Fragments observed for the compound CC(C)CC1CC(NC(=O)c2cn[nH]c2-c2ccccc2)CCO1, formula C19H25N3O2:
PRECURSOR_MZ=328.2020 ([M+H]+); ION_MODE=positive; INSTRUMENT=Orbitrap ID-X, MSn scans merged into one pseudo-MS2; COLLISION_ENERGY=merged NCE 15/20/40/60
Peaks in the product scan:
large (>30%): 188.0819 171.0554. medium (5-30%): 328.2021 158.1540 144.0444 116.0495 104.0495 95.0491 89.0385 81.0698 77.0386 51.0229. small (<5%): 145.0760 123.1168 115.0542 105.0447 67.0542 63.0229 56.0495 55.0542.
